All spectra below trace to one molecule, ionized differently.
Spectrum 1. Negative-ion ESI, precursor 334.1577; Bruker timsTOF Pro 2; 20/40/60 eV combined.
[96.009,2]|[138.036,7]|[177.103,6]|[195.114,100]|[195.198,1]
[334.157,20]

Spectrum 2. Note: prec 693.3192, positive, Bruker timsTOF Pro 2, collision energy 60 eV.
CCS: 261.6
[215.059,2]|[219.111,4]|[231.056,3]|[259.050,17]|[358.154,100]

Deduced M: 335.1650 from 334.1577 as [M-H]-; 335.1650 from 693.3192 as [2M+Na]+.
Empirical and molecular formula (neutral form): C17H22FN3O3
Interpreted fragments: from the [M-H]- precursor, 195.114 C10H15N2O2-, 177.103 C10H13N2O-, 138.036 C7H5FNO-
What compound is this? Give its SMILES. NC(=O)CC(NC(=O)c1ccccc1F)C(=O)NC1CCCCC1
